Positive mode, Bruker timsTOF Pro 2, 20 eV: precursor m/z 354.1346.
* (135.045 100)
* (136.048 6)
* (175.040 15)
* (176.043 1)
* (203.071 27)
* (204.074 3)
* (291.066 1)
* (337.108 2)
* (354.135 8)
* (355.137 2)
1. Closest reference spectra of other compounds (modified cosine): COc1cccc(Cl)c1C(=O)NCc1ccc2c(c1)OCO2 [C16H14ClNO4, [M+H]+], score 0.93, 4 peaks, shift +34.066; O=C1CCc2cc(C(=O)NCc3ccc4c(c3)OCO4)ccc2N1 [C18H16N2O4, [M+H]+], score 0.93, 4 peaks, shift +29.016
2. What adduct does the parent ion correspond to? [M+H]+
3. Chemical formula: C20H19NO5
4. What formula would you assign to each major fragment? 203.071 C12H11O3+, 175.040 C10H7O3+, 135.045 C8H7O2+
5. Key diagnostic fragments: 135.045 = methylenedioxybenzyl or methoxybenzoyl
6. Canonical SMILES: CCOC(=O)c1oc2ccccc2c1CNC(=O)c1ccc(OC)cc1
7. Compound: ethyl 3-{[(4-methoxyphenyl)formamido]methyl}-1-benzofuran-2-carboxylate
